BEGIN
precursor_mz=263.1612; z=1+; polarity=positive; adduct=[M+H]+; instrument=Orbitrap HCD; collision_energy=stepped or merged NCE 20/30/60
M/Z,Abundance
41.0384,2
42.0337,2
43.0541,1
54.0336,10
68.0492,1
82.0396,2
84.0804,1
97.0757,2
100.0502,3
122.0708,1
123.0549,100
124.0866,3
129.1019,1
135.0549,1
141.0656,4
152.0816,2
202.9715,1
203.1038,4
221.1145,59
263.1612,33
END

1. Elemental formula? C12H18N6O
2. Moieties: amide, pyrazole
3. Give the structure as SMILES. Cc1cc(C(=O)NCc2nncn2C(C)C)n(C)n1
